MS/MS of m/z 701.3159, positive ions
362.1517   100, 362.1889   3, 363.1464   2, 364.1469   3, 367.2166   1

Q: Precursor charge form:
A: [2M+Na]+
Q: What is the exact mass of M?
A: 339.1617
Q: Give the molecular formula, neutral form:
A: C16H25N3O3S
Q: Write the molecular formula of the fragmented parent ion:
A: C32H50N6NaO6S2+
Q: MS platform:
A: Bruker timsTOF Pro 2
Q: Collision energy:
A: 40 eV
Q: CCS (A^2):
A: 260.6
